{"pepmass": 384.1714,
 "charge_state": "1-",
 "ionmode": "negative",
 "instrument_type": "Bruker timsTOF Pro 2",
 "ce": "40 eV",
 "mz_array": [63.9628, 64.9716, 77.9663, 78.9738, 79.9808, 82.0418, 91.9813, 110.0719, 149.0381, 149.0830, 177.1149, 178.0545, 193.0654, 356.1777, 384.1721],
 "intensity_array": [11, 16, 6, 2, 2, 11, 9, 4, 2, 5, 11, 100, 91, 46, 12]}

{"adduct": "[M-H]-", "neutral_losses": "CO (carbon monoxide) to 356.1777", "formula": "C16H27N5O4S", "smiles": "CCn1nccc1N1CCCC(NS(=O)(=O)N2CC(C)OC(C)C2)C1=O"}
